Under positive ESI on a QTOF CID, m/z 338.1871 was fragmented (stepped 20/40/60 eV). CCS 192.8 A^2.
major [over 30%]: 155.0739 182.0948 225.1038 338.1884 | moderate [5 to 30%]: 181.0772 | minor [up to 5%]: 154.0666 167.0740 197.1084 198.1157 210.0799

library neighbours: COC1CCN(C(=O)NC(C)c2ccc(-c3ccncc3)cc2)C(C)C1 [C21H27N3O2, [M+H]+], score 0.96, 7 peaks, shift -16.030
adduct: [M+H]+
neutral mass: 337.1790
candidate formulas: C20H23N3O2 (+2.4 ppm), C10H21F2N9O2 (+3.5 ppm), C13H28FN5S2 (+8.3 ppm); 30 CHNOPSFCl formulas within 10 ppm
formula: C20H23N3O2
smiles: CC(NC(=O)C1CCCN(C)C1=O)c1ccc(-c2ccncc2)cc1
